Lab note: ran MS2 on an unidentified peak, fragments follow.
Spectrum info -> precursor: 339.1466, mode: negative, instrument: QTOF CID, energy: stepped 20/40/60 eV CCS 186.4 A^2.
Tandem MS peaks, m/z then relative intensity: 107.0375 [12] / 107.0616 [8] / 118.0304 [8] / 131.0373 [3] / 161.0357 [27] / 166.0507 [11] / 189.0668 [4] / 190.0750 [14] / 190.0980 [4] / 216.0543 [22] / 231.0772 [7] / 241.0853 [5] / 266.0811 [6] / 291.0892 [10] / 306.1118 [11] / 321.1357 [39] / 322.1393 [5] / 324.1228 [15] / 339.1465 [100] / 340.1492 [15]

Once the [M-H]- adduct is accounted for, M = 339.1466 + 1.0073 = 340.1539 Da.
There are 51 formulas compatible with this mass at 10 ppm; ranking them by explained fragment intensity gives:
C18H20N4O3 +1.0 ppm, 83%
C12H21N8O2P +4.0 ppm, 76%
C9H22FN8O3P +0.7 ppm, 74%
C13H21ClN8O +3.5 ppm, 74%
C10H22ClFN8O2 +0.1 ppm, 61%
Fragment-based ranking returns C18H20N4O3; error = +1.0 ppm, RDBE = 11.
Main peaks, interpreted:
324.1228 C17H16N4O3-, loss of a methyl radical (CH3)
321.1357 C18H17N4O2-, loss of water (H2O)
306.1118 C17H14N4O2-, loss of CH5O
291.0892 C16H11N4O2-, loss of C2H8O
190.0750 C10H10N2O2-, loss of C8H9N2O
161.0357 C8H5N2O2-, loss of C10H14N2O
107.0616 C6H7N2-, loss of C12H12N2O3
Fragment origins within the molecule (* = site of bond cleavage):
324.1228 *Oc1ccc(NC(=O)c2cc(C3CC3)[nH]n2)c(C(=O)NC2CC2)c1
190.0750 *Nc1ccc(O*)cc1C(=O)NC1CC1
161.0357 *NC(=O)c1cc(OC)ccc1N*
107.0616 *c1cc(C2CC2)[nH]n1
This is 5-cyclopropyl-N-[2-(cyclopropylcarbamoyl)-4-methoxyphenyl]-1H-pyrazole-3-carboxamide (C18H20N4O3): COc1ccc(NC(=O)c2cc(C3CC3)[nH]n2)c(C(=O)NC2CC2)c1
